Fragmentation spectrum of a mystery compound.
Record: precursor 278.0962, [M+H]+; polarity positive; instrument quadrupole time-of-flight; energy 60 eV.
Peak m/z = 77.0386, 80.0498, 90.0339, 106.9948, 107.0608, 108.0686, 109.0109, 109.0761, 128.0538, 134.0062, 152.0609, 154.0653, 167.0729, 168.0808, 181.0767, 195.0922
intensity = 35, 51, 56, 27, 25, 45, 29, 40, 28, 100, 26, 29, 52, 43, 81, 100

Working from [M+H]+: M = 278.0962 - 1.0073 = 277.0889 Da.
Accurate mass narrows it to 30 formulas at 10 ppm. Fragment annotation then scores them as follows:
C11H9F2N7 +0.6 ppm, 76%
C13H15N3O2S +1.5 ppm, 100%
C10H16FN3O3S -2.6 ppm, 87%
Best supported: C13H15N3O2S, mass error +1.5 ppm, RDBE 8.
Explained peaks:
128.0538 C6H10NS+, loss of C7H6N2O2
109.0761 C6H9N2+, loss of C7H7NO2S
109.0109 C6H5S+, loss of C7H11N3O2
108.0686 C6H8N2+, loss of C7H8NO2S
90.0339 C6H4N+, loss of C7H12N2O2S
80.0498 C5H6N+, loss of C8H10N2O2S
77.0386 C6H5+, loss of C7H11N3O2S; phenyl
Substructure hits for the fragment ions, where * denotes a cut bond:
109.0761 *Nc1cnccc1C
108.0686 *Nc1cnccc1C
90.0339 *c1cnccc1C
80.0498 *c1ccncc1*
Formula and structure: C13H15N3O2S; Cc1ccncc1NS(=O)(=O)c1ccccc1CN
